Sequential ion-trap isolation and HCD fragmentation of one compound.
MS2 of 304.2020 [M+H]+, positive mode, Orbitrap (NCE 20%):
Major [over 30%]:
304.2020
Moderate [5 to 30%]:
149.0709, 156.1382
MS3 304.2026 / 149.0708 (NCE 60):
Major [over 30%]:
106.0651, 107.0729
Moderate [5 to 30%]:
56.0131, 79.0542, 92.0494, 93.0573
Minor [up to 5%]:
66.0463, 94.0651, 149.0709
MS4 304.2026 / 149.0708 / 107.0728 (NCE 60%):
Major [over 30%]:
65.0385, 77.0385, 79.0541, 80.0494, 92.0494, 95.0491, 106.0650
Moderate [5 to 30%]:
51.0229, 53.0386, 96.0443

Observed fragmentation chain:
C17H26N3O2+, minus C9H17NO gives C8H9N2O+, minus CNO gives C7H9N+
What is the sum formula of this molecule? C17H25N3O2. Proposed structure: Cc1cncc(CNC(=O)N2CCCC3(CCOCC3)C2)c1.
